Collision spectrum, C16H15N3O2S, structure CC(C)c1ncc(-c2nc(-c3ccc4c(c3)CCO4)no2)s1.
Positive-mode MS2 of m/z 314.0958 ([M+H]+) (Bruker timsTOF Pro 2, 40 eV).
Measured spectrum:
| m/z | rel. int. | ion |
|---|---|---|
| 298.0651 | 100 | C15H12N3O2S+ |
| 127.0460 | 77 | C6H9NS+ |
| 159.0561 | 69 | C9H7N2O+ |
| 202.0331 | 32 |  |
| 271.0863 | 32 |  |
| 126.0381 | 31 | C6H8NS+ |
| 160.0634 | 27 | C9H8N2O+ |
| 245.0384 | 18 |  |
| 187.0513 | 16 | C10H7N2O2+ |
| 131.0612 | 12 | C8H7N2+ |
| 270.0703 | 11 | C14H12N3OS+ |
| 140.0172 | 11 |  |
| 146.0610 | 11 |  |
| 112.0223 | 10 | C5H6NS+ |
| 314.0955 | 10 | C16H16N3O2S+ |
| 119.0498 | 9 | C8H7O+ |
